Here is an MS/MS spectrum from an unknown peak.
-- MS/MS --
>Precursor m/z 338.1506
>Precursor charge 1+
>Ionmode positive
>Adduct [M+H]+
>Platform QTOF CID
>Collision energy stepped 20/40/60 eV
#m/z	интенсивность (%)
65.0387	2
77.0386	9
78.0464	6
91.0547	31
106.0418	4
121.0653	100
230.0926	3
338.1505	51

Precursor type [M+H]+; M(neutral) = 338.1506 - 1.0073 = 337.1433 Da.
Of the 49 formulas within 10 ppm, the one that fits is C19H19N3O3 (+2.0 ppm, RDBE 12).
Fragment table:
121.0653 C8H9O+, loss of C11H11N3O2
106.0418 C5H4N3+, loss of C14H16O3
91.0547 C7H7+, loss of C12H13N3O3; benzyl/tropylium
78.0464 C6H6+, loss of C13H14N3O3
77.0386 C6H5+, loss of C13H15N3O3; phenyl
These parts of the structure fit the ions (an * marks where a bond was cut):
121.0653 *Cc1cccc(OC)c1
91.0547 *Cc1cccc(*)c1
Output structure c1(OC)ccc(-n2ccnc(NCc3cccc(OC)c3)c2=O)cc1, formula C19H19N3O3.
